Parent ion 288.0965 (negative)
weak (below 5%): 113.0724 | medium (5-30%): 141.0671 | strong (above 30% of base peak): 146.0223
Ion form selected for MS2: [M-H]-. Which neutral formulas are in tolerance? C12H14F3N3O2 (-0.1 ppm), C8H16N7O3P (-5.0 ppm), C18H12FN3 (+7.8 ppm); 30 CHNOPSFCl formulas within 10 ppm. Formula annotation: C12H14F3N3O2. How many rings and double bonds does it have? 6. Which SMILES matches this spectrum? CC(C)NC(=O)CNC(=O)c1cccnc1C(F)(F)F. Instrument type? Bruker timsTOF Pro 2. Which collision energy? 40 eV. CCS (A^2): 160.7.
